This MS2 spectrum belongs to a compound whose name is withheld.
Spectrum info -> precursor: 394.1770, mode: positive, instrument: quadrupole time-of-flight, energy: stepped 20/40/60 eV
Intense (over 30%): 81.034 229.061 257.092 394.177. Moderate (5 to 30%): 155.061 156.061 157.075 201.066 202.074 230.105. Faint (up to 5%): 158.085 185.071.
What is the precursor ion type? [M+H]+. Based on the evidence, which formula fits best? C22H23N3O4. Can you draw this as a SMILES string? CCOC(=O)c1cnn(-c2ccc(C(=O)N(Cc3ccco3)C3CC3)cc2)c1C.
